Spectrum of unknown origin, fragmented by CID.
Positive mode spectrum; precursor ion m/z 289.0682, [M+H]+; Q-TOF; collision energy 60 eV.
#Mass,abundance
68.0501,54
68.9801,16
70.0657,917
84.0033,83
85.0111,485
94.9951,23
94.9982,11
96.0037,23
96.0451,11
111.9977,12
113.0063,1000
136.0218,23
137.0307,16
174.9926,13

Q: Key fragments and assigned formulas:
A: 85.0111 C4H5S+; 84.0033 C4H4S+; 70.0657 C4H8N+; 68.0501 C4H6N+
Q: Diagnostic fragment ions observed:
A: 70.0657 = pyrrolinium (proline/pyrrolidine immonium)
Q: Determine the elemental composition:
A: C11H16N2O3S2
Q: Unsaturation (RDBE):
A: 5
Q: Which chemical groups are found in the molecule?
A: amide, sulfone, secondary amine, pyrrolidine, thiophene
Q: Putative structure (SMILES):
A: CS(=O)(=O)c1ccc(CNC(=O)C2CCCN2)s1
